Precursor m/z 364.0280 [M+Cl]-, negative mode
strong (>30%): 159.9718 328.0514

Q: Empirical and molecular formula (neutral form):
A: C15H17Cl2NO3
Q: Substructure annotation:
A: lactone, amide, benzene ring, aryl chloride
Q: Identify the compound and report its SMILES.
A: CC1CC(CC(C)C(=O)Nc2cc(Cl)ccc2Cl)C(=O)O1
Q: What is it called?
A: N-(2,5-dichlorophenyl)-2-methyl-3-(5-methyl-2-oxotetrahydro-3-furanyl)propanamide
Q: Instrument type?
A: Orbitrap ID-X
Q: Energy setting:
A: stepped or merged NCE 15/20/60
